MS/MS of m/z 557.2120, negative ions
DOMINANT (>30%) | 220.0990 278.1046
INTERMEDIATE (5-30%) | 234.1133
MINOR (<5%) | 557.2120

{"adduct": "[2M-H]-", "neutral_mass": "279.1107", "formula": "C14H17NO5", "fragments": "278.1046 C14H16NO5-, 234.1133 C13H16NO3-, 220.0990 C12H14NO3-", "groups": "carboxylic acid; amide; benzene ring", "smiles": "CC1(NC(=O)c2cccc(OCC(=O)O)c2)CCOC1", "instrument": "Bruker timsTOF Pro 2", "collision_energy": "stepped 20/40/60 eV", "ccs": "218.4"}
